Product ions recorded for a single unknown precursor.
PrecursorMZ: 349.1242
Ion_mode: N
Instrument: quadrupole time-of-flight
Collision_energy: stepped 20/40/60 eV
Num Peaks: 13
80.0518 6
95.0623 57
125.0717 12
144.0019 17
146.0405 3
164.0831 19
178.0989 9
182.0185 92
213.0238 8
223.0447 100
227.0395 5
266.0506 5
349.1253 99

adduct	[M-H]-
formula	C17H20ClFN4O
smiles	Cc1[nH]nc(C(=O)N2CCN(c3ccc(Cl)c(F)c3)CC2C)c1C
